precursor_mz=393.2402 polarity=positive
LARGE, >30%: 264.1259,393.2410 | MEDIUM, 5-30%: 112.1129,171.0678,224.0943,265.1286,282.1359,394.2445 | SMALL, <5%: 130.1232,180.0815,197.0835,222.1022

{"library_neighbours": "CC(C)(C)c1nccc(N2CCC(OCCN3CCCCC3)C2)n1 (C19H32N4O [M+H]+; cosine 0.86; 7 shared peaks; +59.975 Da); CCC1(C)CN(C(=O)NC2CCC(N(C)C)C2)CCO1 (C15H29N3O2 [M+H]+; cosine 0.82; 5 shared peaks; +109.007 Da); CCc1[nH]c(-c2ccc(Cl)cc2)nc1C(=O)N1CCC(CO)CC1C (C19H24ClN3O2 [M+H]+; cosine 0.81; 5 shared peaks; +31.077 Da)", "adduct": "[M+H]+", "formula": "C22H28N6O", "precursor_ion": "C22H29N6O+", "fragments": "264.1259 C15H14N5+; 171.0678 C9H7N4+; 112.1129 C7H14N+", "groups": "tertiary amine, benzene ring, piperidine, pyrrolidine, pyrimidine", "smiles": "c1ccc(-c2cc(N3CCC(OCCN4CCCCC4)C3)n3ncnc3n2)cc1", "instrument": "Bruker timsTOF Pro 2", "collision_energy": "stepped 20/40/60 eV", "ccs": "194.4"}
